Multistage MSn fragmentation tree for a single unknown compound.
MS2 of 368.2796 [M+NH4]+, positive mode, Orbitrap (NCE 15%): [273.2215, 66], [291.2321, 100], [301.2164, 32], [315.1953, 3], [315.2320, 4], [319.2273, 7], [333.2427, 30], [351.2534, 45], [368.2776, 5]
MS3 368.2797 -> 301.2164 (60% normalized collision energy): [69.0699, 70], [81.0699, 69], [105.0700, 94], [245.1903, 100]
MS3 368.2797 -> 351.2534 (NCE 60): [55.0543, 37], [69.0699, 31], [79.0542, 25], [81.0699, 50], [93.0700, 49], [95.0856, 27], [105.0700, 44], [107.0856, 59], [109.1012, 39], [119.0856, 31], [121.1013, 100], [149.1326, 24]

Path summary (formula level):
C21H38NO4+ -(CH9NO2)-> C20H29O2+
C21H38NO4+ -(H3N)-> C21H35O4+
{"formula": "C21H34O4", "smiles": "COC(=O)C1(C)CCCC2(C)C(CCC(C)CC(=O)O)C(=C)CCC12", "name": "1-Naphthalenepentanoic acid, decahydro-5-(methoxycarbonyl)-beta,5,8a-trimethyl-2-methylene-", "reported_from": "Pinus sylvestris, Pinus nigra"}
